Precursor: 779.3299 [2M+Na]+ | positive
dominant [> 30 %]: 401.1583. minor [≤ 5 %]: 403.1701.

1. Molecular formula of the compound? C21H22N4O3
2. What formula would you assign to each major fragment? 401.1583 C21H22N4NaO3+
3. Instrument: Bruker timsTOF Pro 2
4. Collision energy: 40 eV
5. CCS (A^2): 266.8
